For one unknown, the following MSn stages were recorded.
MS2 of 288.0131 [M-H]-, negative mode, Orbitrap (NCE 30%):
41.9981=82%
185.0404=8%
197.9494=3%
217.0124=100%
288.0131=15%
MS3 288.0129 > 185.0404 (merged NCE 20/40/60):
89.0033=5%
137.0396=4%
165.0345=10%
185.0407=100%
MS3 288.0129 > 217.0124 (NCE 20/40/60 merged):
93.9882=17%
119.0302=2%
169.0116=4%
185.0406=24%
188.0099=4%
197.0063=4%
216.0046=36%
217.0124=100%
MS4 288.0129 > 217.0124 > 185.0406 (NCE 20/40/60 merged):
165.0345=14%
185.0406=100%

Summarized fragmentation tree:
C14H7FNO3S- -(C2HNO2S)-> C12H6FO-
C14H7FNO3S- -(C2HNO2)-> C12H6FOS- -(S)-> C12H6FO-
FORMULA: C14H8FNO3S
SMILES: O=C1NC(=O)SC1=Cc1ccc(-c2ccc(F)cc2)o1
